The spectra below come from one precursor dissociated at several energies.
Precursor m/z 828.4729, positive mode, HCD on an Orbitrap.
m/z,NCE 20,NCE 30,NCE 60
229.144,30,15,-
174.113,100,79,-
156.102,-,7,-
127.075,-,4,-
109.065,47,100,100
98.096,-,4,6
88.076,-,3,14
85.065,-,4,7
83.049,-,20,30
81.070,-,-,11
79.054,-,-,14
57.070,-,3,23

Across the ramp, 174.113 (C8H16NO3+) is the base peak at the low end and 109.065 (C7H9O+) at the high end.
What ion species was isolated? [M+H]+. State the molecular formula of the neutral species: C42H69NO15. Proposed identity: josamycin. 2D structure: COC1C(OC(C)=O)CC(=O)OC(C)CC=CC=CC(O)C(C)CC(CC=O)C1OC1OC(C)C(OC2CC(C)(O)C(OC(=O)CC(C)C)C(C)O2)C(N(C)C)C1O.
